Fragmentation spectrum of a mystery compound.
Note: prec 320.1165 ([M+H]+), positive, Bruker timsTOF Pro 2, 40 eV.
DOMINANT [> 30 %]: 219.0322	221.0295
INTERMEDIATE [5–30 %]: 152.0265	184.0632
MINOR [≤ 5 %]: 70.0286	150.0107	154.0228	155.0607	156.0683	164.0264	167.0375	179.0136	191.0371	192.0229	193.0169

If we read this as [M+H]+, the neutral should be 320.1165 - 1.0073 = 319.1092 Da.
With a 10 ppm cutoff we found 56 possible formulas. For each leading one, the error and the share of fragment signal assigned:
C16H18ClN3O2 +1.5 ppm, 79%
C15H18N3O3P +2.0 ppm, 80%
C14H17N5O2S -3.4 ppm, 79%
C14H14FN5O3 +3.6 ppm, 80%
C17H13N5O2 +7.2 ppm, 80%
Spectrum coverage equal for C16H18ClN3O2 and C17H13N5O2. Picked C16H18ClN3O2, +1.5 ppm, RDBE 9.
Fragments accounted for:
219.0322 C11H8ClN2O+, loss of C5H11NO
191.0371 C10H8ClN2+, loss of C6H11NO2
156.0683 C10H8N2+, loss of C6H11ClNO2
Pieces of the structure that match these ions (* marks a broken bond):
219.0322 *C(=O)c1cnn(-c2ccc(Cl)cc2)c1C
191.0371 *c1cnn(-c2ccc(Cl)cc2)c1C
156.0683 *c1ccc(-n2ncc(*)c2C)cc1
With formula C16H18ClN3O2, the structure that explains the spectrum is Cc1c(C(=O)N2CCOCC2C)cnn1-c1ccc(Cl)cc1.
